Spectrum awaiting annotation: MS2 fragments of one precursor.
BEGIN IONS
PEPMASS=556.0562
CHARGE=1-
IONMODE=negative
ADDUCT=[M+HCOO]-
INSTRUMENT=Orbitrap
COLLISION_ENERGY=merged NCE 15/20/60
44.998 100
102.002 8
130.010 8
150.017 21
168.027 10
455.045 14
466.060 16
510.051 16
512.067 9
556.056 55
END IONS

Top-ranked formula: C19H18ClF4N3O5S. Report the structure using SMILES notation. n1(C)c(C(F)(F)F)cc(=O)n(-c2cc(SC(C)C(=O)NCCC(=O)OC)c(Cl)cc2F)c1=O. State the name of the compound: Tiafenacil.
